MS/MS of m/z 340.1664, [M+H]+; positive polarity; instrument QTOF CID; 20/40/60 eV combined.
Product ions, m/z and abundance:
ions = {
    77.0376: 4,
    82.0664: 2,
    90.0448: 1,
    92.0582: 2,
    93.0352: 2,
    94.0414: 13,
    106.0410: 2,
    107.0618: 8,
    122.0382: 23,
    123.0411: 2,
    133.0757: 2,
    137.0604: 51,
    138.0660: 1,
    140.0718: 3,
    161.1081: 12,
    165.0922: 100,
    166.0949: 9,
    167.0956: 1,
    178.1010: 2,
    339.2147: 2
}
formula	C19H21N3O3
groups	amide, methoxy, benzene ring, pyrazole
smiles	CCOc1cc(CNC(=O)Cn2ncc3ccccc32)ccc1OC
